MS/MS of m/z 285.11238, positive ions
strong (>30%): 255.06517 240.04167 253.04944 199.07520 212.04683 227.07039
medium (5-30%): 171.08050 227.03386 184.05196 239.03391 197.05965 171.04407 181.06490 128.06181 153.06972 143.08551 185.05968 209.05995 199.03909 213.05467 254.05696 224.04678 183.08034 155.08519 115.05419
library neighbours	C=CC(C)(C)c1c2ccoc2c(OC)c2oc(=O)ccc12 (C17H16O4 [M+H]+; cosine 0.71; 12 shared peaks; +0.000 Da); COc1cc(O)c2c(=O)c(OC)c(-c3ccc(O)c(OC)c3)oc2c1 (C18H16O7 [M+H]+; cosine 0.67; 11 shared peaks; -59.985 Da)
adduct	[M+H]+
formula	C17H16O4
precursor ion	C17H17O4+
fragments	255.06517 C15H11O4+, 240.04167 C14H8O4+, 227.07039 C14H11O3+, 212.04683 C13H8O3+, 199.07520 C13H11O2+, 197.05965 C13H9O2+, 181.06490 C13H9O+, 171.04407 C11H7O2+
class	Furanocoumarins
groups	methoxy, benzene ring, furan
smiles	c1cc(=O)oc2c(C(C)(C)C=C)c3occc3c(OC)c12
name	Furopinnarin
main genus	Ruta
instrument	Orbitrap ID-X
collision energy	60% (normalized)
